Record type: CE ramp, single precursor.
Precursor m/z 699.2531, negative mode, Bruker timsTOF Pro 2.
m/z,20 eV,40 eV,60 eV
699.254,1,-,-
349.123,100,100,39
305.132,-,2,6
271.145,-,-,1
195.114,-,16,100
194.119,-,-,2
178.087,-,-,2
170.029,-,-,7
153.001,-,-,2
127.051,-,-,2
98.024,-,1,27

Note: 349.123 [C17H21N2O4S-] is the top peak at low CE, replaced by 195.114 [C10H15N2O2-] once the energy is high.
1. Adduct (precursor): [2M-H]-
2. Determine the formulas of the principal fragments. 349.123 C17H21N2O4S-; 195.114 C10H15N2O2-; 98.024 C4H4NO2-
3. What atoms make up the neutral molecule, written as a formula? C17H22N2O4S
4. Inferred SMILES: O=C(O)CC(NC(=O)C1CC(=O)N(C2CCCC2)C1)c1cccs1
5. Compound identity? 3-[(1-cyclopentyl-5-oxopyrrolidin-3-yl)formamido]-3-(thiophen-2-yl)propanoic acid
